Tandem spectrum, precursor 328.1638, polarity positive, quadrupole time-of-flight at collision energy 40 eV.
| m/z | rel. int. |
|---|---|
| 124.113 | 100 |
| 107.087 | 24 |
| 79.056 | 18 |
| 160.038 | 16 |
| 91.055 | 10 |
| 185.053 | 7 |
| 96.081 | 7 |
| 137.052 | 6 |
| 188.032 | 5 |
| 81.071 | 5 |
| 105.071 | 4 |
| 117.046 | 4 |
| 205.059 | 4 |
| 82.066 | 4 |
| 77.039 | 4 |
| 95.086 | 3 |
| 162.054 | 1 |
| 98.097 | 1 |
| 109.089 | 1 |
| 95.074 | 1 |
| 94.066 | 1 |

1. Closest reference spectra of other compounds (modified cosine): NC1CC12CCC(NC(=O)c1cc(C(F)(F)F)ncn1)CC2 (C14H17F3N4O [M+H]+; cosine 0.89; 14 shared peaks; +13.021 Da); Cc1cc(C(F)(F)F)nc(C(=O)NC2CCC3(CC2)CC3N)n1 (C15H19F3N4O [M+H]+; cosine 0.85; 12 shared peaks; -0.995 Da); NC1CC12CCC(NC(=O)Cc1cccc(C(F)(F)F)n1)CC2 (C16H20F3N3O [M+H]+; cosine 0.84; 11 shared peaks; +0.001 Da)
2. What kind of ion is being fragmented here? [M+H]+
3. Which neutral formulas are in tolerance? C13H21F4N3O2 (-1.4 ppm), C16H20F3N3O (+2.1 ppm), C14H17N9O (+2.8 ppm), C15H22FN3O4 (-8.9 ppm); 34 CHNOPSFCl formulas within 10 ppm
4. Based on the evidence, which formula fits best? C16H20F3N3O
5. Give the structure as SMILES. C12(CCC(NC(=O)Cc3cnccc3C(F)(F)F)CC1)CC2N
6. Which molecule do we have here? N-{1-aminospiro[2.5]octan-6-yl}-2-[4-(trifluoromethyl)pyridin-3-yl]acetamide
